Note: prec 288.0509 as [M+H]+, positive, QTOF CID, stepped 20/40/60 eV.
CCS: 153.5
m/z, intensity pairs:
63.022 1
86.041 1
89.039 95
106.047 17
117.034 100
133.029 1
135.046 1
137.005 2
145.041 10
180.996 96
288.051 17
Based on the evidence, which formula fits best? C12H11F2NO3S. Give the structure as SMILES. c1cc(S(=O)(=O)N2CC(F)C(F)C2)c2occc2c1.
